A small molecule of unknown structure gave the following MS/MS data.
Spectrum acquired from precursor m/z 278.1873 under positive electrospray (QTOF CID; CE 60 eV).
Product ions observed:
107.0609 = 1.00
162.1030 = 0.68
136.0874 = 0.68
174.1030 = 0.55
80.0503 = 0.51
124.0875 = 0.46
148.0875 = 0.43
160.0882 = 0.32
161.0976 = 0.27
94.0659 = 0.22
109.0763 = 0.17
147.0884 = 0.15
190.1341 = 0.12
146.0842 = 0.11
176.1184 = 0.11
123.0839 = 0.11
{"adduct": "[M+H]+", "formula": "C15H23N3O2", "smiles": "Cc1cnc(N2CC(C)(C)OC3(CCOC3)C2)nc1C", "name": "9-(4,5-dimethylpyrimidin-2-yl)-7,7-dimethyl-2,6-dioxa-9-azaspiro[4.5]decane"}
